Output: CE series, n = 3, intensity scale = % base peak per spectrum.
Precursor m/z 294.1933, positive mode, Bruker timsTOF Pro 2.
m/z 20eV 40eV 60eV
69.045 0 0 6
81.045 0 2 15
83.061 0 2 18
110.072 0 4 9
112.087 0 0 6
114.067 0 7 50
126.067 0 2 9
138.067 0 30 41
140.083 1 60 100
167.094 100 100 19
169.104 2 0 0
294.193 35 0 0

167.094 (C7H11N4O+) is most intense at low collision energy but is overtaken by 140.083 (C6H10N3O+) at high collision energy.
Question: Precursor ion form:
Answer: [M+H]+
Question: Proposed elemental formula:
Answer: C14H23N5O2
Question: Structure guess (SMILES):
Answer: CC1CCCCN1C(=O)CN1CCn2c(nn(C)c2=O)C1
